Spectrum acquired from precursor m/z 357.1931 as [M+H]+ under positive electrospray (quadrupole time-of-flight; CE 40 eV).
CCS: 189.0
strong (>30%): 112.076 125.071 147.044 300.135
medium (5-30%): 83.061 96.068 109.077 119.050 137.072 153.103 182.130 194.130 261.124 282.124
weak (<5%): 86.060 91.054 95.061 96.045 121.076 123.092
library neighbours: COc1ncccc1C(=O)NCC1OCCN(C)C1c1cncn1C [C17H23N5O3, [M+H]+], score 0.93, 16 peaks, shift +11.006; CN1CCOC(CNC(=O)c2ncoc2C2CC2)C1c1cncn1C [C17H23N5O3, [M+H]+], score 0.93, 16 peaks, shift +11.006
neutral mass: 356.1848
candidate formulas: C14H27F3N4OS (+0.2 ppm), C19H24N4O3 (+2.8 ppm), C14H30F2N4S2 (-6.1 ppm), C13H29FN4O4S (-9.9 ppm); 49 CHNOPSFCl formulas within 10 ppm
formula: C19H24N4O3
smiles: O1CCN(C)C(c2cncn2C)C1CNC(=O)c1ccc2c(c1)COC2
